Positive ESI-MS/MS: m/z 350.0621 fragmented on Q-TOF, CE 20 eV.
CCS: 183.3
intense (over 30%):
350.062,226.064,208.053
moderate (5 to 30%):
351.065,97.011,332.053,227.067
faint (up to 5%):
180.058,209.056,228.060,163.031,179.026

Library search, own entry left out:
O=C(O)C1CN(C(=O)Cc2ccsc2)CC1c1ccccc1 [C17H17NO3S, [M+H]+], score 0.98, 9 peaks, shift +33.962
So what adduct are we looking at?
[M+H]+
Computed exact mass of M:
349.0539
Which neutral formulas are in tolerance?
C17H16ClNO3S (+2.5 ppm), C10H18F2NO6PS (-3.5 ppm), C12H17Cl2N5OS (+5.0 ppm); 107 CHNOPSFCl formulas within 10 ppm
Determine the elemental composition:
C17H16ClNO3S
Can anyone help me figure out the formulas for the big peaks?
332.053 C17H15ClNO2S+; 226.064 C11H13ClNO2+; 208.053 C11H11ClNO+; 180.058 C10H11ClN+; 97.011 C5H5S+
Observed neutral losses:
H2O (water) to 332.053
SMILES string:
C1C(c2ccc(Cl)cc2)C(C(=O)O)CN1C(=O)Cc1ccsc1
